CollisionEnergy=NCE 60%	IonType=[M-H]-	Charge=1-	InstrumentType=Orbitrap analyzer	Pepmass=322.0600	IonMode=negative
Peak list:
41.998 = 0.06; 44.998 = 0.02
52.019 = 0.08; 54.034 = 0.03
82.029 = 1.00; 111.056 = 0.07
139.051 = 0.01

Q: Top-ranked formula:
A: C14H14ClN3O4
Q: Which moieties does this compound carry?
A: carboxylic acid; amide; lactam; benzene ring; aryl chloride
Q: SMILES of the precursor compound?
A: CN1N=C(C(=O)NC(C(=O)O)c2ccc(Cl)cc2)CCC1=O
